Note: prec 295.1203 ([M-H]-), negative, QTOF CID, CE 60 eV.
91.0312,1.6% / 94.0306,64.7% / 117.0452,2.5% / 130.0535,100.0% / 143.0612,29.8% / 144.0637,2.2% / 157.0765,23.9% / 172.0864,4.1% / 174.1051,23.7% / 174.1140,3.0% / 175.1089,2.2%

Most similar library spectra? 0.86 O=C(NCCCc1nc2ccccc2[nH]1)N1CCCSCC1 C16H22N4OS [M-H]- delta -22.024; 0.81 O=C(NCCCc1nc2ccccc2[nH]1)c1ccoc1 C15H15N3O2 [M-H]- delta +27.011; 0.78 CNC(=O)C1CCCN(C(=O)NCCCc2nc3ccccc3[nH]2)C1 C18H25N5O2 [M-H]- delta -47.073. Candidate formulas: C16H16N4O2 (+0.8 ppm), C12H24O6S (-6.0 ppm), C12H22ClFN2O3 (-9.2 ppm); 30 CHNOPSFCl formulas within 10 ppm. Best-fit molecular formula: C16H16N4O2. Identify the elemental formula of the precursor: C16H15N4O2-. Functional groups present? amide; benzene ring; pyridine; imidazole. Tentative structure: n1cc(C(=O)NCCCc2nc3ccccc3[nH]2)ccc1O.
